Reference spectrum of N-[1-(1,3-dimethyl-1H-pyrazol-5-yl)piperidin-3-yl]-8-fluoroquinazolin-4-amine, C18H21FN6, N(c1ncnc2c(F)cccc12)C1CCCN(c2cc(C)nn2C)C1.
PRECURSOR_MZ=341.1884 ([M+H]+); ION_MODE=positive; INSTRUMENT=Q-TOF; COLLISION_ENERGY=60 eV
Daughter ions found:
tall (>30%): m/z 122.0716 [C6H8N3+]; 188.0621 [C10H7FN3+]; 110.0716 [C5H8N3+]; 178.1339 [C10H16N3+]; 83.0604 [C4H7N2+]; 124.0872 [C6H10N3+]; 109.0766 [C6H9N2+]; 150.1035 [C8H12N3+]
medium (5-30%): m/z 95.0605 [C5H7N2+]; 81.0448 [C4H5N2+]; 119.0610 [C7H7N2+]; 162.1028 [C9H12N3+]; 107.0481; 163.1104; 134.0968; 230.1084 [C13H13FN3+]
